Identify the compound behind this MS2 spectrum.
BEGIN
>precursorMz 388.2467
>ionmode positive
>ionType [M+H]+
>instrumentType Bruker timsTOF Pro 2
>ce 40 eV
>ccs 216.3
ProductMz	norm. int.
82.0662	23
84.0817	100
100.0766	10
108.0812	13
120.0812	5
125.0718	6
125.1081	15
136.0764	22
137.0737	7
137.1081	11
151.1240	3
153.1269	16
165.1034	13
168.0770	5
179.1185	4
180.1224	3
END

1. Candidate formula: C19H29N7O2
2. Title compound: N-[1-(3-cyclohexyl-1,2,4-oxadiazol-5-yl)ethyl]-5-methyl-1-(piperidin-4-yl)-1H-1,2,3-triazole-4-carboxamide
3. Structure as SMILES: Cc1c(C(=O)NC(C)c2nc(C3CCCCC3)no2)nnn1C1CCNCC1
